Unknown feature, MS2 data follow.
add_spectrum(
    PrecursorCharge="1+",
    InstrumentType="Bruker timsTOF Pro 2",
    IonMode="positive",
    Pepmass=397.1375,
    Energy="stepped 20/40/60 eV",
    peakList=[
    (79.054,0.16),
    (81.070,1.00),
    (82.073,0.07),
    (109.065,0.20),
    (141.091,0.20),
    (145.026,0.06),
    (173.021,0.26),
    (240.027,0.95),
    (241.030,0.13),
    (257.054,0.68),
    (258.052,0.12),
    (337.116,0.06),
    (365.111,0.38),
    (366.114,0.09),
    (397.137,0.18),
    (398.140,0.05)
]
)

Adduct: [M+H]+
Formula: C19H19F3N2O4
Smiles: COC(=O)C1CCC(NC(=O)c2cc(-c3ccccc3C(F)(F)F)on2)CC1
